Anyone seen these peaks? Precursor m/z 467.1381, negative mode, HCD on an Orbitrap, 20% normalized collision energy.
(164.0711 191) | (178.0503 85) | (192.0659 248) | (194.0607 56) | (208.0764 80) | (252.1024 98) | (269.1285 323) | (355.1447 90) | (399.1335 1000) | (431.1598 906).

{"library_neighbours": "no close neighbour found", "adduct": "[M+Cl]-", "formula": "C25H24N2O5", "fragments": "431.1598 C25H23N2O5-, 399.1335 C24H19N2O4-, 355.1447 C23H19N2O2-, 269.1285 C16H17N2O2-, 252.1024 C16H14NO2-, 192.0659 C10H10NO3-, 178.0503 C9H8NO3-, 164.0711 C9H10NO2-", "neutral_losses": "ClH (hydrogen chloride) to 431.1598", "groups": "amide, methoxy, benzene ring", "smiles": "COc1cccc(NC(=O)C(Cc2ccccc2)NC(=O)C2COc3ccccc3O2)c1", "name": "EiM08-08788"}
